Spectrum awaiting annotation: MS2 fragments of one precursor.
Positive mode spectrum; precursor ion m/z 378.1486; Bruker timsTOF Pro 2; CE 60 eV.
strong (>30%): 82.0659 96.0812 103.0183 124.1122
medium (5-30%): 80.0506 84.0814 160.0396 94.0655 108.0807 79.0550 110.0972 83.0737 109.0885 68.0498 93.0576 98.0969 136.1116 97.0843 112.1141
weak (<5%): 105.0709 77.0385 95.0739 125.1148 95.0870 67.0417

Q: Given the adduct [M+H]+, what is the neutral mass? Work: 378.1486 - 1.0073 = 377.1413 Da.
A 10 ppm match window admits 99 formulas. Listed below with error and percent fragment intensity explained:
C26H19NO2 -0.7 ppm, 97%
C18H23N3O4S +1.1 ppm, 97%
C21H20ClN5 +1.6 ppm, 97%
C19H19N7S -2.5 ppm, 97%
Explained-intensity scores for C18H23N3O4S and C26H19NO2 are indistinguishable; the molecular formula is C18H23N3O4S (+1.1 ppm, RDBE 9).
Explained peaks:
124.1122 C8H14N+, loss of C10H10N2O4S
103.0183 C7H3O+, loss of C11H21N3O3S
96.0812 C6H10N+, loss of C12H14N2O4S
82.0659 C5H8N+, loss of C13H16N2O4S
80.0506 C5H6N+, loss of C13H18N2O4S
Hence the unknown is CN1C(=O)c2ccc(S(=O)(=O)N3CCC(C4CCNC4)CC3)cc2C1=O, corresponding to C18H23N3O4S.
